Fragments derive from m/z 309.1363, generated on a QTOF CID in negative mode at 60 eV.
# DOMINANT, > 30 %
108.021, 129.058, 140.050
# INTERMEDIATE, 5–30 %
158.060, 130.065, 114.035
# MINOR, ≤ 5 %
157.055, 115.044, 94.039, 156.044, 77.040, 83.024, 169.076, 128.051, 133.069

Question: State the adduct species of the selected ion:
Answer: [M-H]-
Question: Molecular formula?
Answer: C17H18N4O2
Question: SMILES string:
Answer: Cc1nc(-c2ccco2)ccc1C(=O)Nc1ccnn1C(C)C
Question: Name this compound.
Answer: 6-(furan-2-yl)-2-methyl-N-[1-(propan-2-yl)-1H-pyrazol-5-yl]pyridine-3-carboxamide
